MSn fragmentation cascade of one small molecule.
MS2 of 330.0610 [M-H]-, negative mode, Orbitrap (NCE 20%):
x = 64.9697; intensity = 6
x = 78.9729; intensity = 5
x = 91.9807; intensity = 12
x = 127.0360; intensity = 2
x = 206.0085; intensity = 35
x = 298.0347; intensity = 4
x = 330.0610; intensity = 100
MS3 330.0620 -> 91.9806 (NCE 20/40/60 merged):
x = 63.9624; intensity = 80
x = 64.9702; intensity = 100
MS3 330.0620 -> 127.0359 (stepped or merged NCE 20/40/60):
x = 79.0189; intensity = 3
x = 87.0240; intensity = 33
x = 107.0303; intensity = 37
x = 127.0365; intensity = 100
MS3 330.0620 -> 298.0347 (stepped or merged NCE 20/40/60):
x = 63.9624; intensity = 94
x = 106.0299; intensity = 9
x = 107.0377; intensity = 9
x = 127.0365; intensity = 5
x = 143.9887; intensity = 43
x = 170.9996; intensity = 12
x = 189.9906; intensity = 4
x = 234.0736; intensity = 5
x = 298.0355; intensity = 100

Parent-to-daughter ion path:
C14H14F2NO4S- -(C13H12F2O2)-> CH2NO2S-
C14H14F2NO4S- -(C7H9NO4S)-> C7H5F2-
C14H14F2NO4S- -(CH4O)-> C13H10F2NO3S-
formula: C14H15F2NO4S
smiles: S(=O)(=O)(Cc1cc(F)cc(F)c1)NCC(OC)c1ccco1
